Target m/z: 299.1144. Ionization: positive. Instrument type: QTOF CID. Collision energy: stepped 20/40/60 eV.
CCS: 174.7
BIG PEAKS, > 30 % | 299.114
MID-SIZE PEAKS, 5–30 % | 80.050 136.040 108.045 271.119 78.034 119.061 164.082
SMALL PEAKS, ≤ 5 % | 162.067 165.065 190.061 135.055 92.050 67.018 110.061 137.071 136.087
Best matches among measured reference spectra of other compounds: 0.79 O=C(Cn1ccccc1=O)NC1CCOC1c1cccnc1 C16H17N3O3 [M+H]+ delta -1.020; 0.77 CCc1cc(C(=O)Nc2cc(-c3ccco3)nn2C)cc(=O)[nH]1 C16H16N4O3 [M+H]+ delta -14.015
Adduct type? [M+H]+
Deduce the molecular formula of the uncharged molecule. C15H14N4O3
Structure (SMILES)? Cn1nc(-c2ccco2)cc1NC(=O)c1ccn(C)c(=O)c1
